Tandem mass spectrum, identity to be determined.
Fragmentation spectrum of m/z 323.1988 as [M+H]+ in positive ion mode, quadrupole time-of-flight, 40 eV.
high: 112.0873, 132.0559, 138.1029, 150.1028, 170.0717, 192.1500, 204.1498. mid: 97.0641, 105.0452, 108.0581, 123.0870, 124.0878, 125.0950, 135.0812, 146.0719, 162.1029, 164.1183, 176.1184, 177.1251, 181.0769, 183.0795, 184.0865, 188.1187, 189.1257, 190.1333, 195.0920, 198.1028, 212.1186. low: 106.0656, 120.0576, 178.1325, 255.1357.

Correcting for [M+H]+, the parent compound comes out at 323.1988 - 1.0073 = 322.1915 Da.
24 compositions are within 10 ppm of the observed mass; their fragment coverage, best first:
C18H22N6 +2.9 ppm, 95%
C15H23FN6O -0.7 ppm, 80%
C17H27ClN4 -2.8 ppm, 79%
C15H26N6S -7.6 ppm, 76%
Top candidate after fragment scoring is C18H22N6 at +2.9 ppm with RDBE 11.
Fragment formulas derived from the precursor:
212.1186 C13H14N3+, loss of C5H9N3
204.1498 C12H18N3+, loss of C6H5N3
195.0920 C13H11N2+, loss of C5H12N4
192.1500 C11H18N3+, loss of C7H5N3
170.0717 C10H8N3+, loss of C8H15N3
150.1028 C8H12N3+, loss of C10H11N3
138.1029 C7H12N3+, loss of C11H11N3
132.0559 C7H6N3+, loss of C11H17N3
112.0873 C5H10N3+, loss of C13H13N3
Cleaved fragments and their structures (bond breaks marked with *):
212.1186 *C1CN(c2ncccc2C#N)CC1C1CC1
204.1498 *CC(c1nc(C(C)C)n[nH]1)C(C*)C1CC1
170.0717 *C1CN(c2ncccc2C#N)CC1*
138.1029 *CC(*)c1nc(C(C)C)n[nH]1
Identified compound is rac-2-[(3R,4R)-3-cyclopropyl-4-[3-(propan-2-yl)-1H-1,2,4-triazol-5-yl]pyrrolidin-1-yl]pyridine-3-carbonitrile; C18H22N6; CC(C)c1n[nH]c(C2CN(c3ncccc3C#N)CC2C2CC2)n1
